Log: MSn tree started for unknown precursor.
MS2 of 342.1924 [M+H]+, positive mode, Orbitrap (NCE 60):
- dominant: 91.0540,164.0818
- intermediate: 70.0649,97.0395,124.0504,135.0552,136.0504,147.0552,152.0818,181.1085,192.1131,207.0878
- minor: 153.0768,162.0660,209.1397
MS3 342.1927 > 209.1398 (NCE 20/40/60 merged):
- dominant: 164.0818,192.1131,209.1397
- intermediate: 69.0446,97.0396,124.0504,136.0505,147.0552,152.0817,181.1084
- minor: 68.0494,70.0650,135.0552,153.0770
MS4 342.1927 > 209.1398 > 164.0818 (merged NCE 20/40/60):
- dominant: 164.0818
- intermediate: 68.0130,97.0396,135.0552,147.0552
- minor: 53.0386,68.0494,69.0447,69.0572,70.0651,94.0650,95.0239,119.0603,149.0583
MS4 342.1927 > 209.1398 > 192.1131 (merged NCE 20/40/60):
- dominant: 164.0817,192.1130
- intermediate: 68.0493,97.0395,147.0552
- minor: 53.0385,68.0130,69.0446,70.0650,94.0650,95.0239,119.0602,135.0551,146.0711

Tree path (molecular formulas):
C18H24N5O2+ -(C8H7NO)-> C10H17N4O+ -(C2H7N)-> C8H10N3O+
C18H24N5O2+ -(C8H7NO)-> C10H17N4O+ -(H3N)-> C10H14N3O+
{"formula": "C18H23N5O2", "smiles": "c1cccc(CNC(=O)NC2CCN(c3nccnc3OCC)C2)c1", "name": "1-BENZYL-3-[1-(3-ETHOXYPYRAZIN-2-YL)PYRROLIDIN-3-YL]UREA"}
